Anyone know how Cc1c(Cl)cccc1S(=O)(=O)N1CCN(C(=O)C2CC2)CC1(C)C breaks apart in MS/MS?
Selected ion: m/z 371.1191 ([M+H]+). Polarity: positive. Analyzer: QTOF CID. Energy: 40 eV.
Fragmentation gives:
s, >30%: 125.0160 [C7H6Cl+],166.1236 [C10H16NO+],232.0204 [C9H11ClNO2S+],303.0936 [C13H20ClN2O2S+] | m, 5-30%: 69.0348 [C4H5O+],72.0821 [C4H10N+],84.0820 [C5H10N+],98.0976 [C6H12N+],114.1160 [C6H14N2+],188.9778 [C7H6ClO2S+] | w, <5%: 70.0668 [C4H8N+],81.0716 [C6H9+],96.0814 [C6H10N+],112.1007 [C6H12N2+],153.0228
